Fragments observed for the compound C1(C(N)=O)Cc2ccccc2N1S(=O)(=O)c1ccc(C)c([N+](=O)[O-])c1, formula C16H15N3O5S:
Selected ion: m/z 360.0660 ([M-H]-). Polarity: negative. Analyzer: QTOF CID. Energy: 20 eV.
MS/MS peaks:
strong (>30%): 135.0328 [C7H5NO2-] 198.9945 [C7H5NO4S-] 360.0666 [C16H14N3O5S-]
medium (5-30%): 118.0308 [C7H4NO-] 134.0250 [C7H4NO2-] 151.0280 181.9913 [C7H4NO3S-] 266.1060 296.1047
Collision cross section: 176.2
